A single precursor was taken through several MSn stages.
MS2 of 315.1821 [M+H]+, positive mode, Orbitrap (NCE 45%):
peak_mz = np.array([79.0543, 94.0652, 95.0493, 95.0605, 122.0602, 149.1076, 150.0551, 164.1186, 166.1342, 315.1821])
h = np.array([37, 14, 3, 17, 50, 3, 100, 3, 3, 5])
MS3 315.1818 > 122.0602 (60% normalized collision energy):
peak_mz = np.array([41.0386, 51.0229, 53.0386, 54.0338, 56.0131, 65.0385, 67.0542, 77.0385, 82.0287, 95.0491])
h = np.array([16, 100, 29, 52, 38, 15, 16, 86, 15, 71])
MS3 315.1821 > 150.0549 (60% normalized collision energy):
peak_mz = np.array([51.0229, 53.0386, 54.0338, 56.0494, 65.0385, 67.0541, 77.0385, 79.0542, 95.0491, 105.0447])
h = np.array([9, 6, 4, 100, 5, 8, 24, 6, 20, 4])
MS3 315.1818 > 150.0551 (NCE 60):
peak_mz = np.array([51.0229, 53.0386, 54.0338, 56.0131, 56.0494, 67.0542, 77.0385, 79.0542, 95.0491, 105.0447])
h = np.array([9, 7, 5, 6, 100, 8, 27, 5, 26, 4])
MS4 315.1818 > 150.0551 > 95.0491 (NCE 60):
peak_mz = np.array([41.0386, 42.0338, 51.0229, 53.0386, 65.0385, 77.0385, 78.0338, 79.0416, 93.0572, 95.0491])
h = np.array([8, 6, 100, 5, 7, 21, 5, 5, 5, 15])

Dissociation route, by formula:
C17H23N4O2+ -(C10H15N3O)-> C7H8NO+
C17H23N4O2+ -(C9H15N3)-> C8H8NO2+ -(C2HNO)-> C6H7O+
{"formula": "C17H22N4O2", "smiles": "O=C(c1cc(CC)[nH]c(=O)c1)N1CCC(Cc2cnn(C)c2)C1"}
